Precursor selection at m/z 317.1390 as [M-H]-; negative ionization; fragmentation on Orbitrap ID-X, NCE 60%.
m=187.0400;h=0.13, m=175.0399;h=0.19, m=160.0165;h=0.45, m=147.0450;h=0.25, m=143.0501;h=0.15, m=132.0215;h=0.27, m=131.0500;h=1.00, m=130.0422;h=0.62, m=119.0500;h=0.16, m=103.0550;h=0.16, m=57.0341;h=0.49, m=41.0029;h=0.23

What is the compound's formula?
C18H22O5
Report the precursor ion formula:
C18H21O5-
